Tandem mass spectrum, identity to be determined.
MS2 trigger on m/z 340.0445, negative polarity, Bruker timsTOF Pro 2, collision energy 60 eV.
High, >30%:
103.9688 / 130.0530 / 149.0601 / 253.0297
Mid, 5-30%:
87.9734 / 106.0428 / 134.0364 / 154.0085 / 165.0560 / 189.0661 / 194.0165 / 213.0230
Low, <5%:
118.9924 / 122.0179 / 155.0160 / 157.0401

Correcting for [M-H]-, the parent compound comes out at 340.0445 + 1.0073 = 341.0518 Da.
At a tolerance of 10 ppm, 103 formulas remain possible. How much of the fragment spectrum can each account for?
C11H20NO5PS2 -0.8 ppm, 100%
C11H12N5O6P -2.2 ppm, 100%
C12H12ClN5O5 -2.7 ppm, 100%
C13H15N3O4S2 +4.0 ppm, 100%
No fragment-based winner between C13H15N3O4S2 and C11H12N5O6P; C13H15N3O4S2 is assigned (+4.0 ppm, RDBE 8).
Proposed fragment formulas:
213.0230 C9H9O4S-, loss of C4H5N3S
149.0601 C9H9O2-, loss of C4H5N3O2S2
We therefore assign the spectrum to CCc1nnc(NS(=O)(=O)c2ccc(C)c(C(=O)OC)c2)s1, a compound of formula C13H15N3O4S2.
